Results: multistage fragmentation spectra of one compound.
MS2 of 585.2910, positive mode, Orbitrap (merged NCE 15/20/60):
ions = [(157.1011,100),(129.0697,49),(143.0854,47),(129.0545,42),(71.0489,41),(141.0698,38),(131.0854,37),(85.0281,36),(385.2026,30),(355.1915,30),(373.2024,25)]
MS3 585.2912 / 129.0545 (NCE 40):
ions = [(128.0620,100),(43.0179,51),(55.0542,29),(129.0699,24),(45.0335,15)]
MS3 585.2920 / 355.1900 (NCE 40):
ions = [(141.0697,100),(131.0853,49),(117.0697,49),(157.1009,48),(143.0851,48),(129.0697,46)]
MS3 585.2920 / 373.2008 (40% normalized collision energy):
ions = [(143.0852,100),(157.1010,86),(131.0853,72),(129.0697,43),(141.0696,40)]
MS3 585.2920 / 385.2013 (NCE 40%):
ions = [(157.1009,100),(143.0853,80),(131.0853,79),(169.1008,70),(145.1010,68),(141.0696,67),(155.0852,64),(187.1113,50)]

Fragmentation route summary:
C29H45O12+, minus C23H36O9 gives C6H9O3+
C29H45O12+, minus C7H18O8 gives C22H27O4+
C29H45O12+, minus C7H16O7 gives C22H29O5+
C29H45O12+, minus C6H16O7 gives C23H29O5+
{"adduct": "[M+H]+", "formula": "C29H44O12", "class": "Steroids and steroid derivatives / Steroid lactones", "np_class": "Terpenoids / Steroids / Cardenolides", "smiles": "CC1OC(OC2CC(O)C3(CO)C4C(O)CC5(C)C(C6=CC(=O)OC6)CCC5(O)C4CCC3(O)C2)C(O)C(O)C1O", "name": "ouabain"}
